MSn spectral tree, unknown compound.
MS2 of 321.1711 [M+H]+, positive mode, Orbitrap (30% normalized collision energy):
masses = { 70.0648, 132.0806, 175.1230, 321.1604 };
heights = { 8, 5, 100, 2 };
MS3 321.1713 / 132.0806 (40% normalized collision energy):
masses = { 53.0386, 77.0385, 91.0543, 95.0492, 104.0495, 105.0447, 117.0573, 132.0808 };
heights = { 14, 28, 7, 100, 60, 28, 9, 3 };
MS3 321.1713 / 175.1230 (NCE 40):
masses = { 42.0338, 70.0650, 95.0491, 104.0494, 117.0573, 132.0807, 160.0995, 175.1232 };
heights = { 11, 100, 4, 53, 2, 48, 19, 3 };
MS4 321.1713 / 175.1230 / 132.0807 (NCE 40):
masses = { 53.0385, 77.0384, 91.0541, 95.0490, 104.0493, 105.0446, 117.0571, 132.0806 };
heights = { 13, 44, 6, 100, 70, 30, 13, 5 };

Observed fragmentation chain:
C19H21N4O+, minus C10H11N3O gives C9H10N+
C19H21N4O+, minus C8H6N2O gives C11H15N2+, minus C2H5N gives C9H10N+
Which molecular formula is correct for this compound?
C19H20N4O
Translate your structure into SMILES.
c1ccc(-c2nnc(CN3CCN(c4ccccc4)CC3)o2)cc1
